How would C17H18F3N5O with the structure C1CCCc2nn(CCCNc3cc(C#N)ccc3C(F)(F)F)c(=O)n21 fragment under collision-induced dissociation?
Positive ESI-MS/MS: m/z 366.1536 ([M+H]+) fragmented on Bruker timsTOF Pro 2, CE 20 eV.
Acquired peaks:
[
140.0824 | 97
152.0823 | 6
180.1136 | 64
187.0671 | 2
207.0737 | 15
326.1416 | 20
346.1480 | 100
366.1536 | 13
]
CCS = 182.0
